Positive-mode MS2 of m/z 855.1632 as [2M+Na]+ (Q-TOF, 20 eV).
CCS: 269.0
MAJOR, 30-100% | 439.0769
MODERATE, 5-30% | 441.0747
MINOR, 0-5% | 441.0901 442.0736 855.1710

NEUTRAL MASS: 416.0864
FORMULA: C20H20N2O4S2
PRECURSOR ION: C40H40N4NaO8S4+
